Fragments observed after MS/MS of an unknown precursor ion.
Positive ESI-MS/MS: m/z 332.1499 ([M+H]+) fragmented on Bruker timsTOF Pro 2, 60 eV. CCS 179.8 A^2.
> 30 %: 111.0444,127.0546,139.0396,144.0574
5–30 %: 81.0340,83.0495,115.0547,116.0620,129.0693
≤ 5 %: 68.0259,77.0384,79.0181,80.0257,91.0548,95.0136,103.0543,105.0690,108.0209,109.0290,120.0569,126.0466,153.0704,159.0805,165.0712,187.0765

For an [M+H]+ ion, the uncharged species has mass 332.1499 - 1.0073 = 331.1426 Da.
Q: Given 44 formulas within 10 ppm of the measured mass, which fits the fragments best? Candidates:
C11H21N7O3S -0.1 ppm, 89%
C18H21NO5 +2.0 ppm, 99%
C11H18FN7O4 +6.6 ppm, 91%
C13H19F2N5O3 -9.0 ppm, 90%
Looks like C18H21NO5 is the answer: fragments fit, +2.0 ppm, RDBE 9.
Given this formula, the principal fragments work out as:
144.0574 C10H8O+, loss of C8H14NO4
139.0396 C7H7O3+, loss of C11H15NO2
127.0546 C10H7+, loss of C8H15NO5
116.0620 C9H8+, loss of C9H14NO5
115.0547 C9H7+, loss of C9H15NO5
111.0444 C6H7O2+, loss of C12H15NO3
83.0495 C5H7O+, loss of C13H15NO4
Fragment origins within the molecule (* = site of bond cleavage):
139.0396 *C(=O)c1ccc(COC)o1
111.0444 *c1ccc(COC)o1
83.0495 *Cc1ccc(*)o1
Final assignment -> 1-[5-(methoxymethyl)furan-2-carbonyl]-5-(3-methoxyphenyl)pyrrolidin-3-ol, C18H21NO5, c1c(OC)cccc1C1CC(O)CN1C(=O)c1ccc(COC)o1
